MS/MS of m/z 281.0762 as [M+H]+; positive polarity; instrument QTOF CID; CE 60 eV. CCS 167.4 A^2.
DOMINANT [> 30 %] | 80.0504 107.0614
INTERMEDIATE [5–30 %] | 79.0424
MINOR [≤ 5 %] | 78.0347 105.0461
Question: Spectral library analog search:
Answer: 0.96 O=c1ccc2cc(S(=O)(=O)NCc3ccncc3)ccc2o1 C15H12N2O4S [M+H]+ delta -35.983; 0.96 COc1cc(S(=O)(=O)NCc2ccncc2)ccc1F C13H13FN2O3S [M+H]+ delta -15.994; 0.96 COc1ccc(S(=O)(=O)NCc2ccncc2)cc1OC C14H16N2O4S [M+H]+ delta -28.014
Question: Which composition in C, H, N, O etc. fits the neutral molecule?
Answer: C13H13FN2O2S
Question: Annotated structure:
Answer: c1c(S(=O)(=O)NCc2ccncc2)ccc(F)c1C
